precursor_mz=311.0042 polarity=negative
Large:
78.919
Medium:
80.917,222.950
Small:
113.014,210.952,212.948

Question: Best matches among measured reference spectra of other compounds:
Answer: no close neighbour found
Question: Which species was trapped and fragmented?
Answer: [M-H]-
Question: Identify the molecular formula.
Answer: C12H13BrN2O3
Question: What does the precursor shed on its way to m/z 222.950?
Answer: C4H8O2
Question: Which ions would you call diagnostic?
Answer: 78.919 = bromide
Question: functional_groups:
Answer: amide; lactam; benzene ring; aryl bromide
Question: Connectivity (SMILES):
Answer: CCOCC(=O)N1CC(=O)Nc2cc(Br)ccc21
Question: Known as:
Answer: 7-bromo-4-(2-ethoxyacetyl)-1,2,3,4-tetrahydroquinoxalin-2-one
Question: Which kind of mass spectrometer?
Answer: Bruker timsTOF Pro 2
Question: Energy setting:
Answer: 60 eV
Question: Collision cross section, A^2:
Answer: 161.8
